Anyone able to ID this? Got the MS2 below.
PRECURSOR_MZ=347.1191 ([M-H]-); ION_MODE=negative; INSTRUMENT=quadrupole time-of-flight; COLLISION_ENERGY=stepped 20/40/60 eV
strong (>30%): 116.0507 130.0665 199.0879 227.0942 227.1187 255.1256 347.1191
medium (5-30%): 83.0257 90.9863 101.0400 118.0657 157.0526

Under [M-H]-, neutral M equals 347.1191 + 1.0073 = 348.1264 Da.
Accurate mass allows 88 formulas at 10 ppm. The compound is C16H20N4O3S (+2.2 ppm, 9 rings plus double bonds).
Here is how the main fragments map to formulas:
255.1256 C14H15N4O-, loss of C2H4O2S
227.0942 C12H11N4O-, loss of C4H8O2S
90.9863 C2H3O2S-, loss of C14H16N4O
Substructure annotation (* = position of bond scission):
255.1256 *N(CC(*)(C)C)C(=O)Cn1cc(-c2ccccc2)nn1
90.9863 *CCS(*)(=O)=O
We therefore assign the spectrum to c1(-c2cn(CC(=O)N3CCS(=O)(=O)C(C)(C)C3)nn2)ccccc1, a compound of formula C16H20N4O3S.
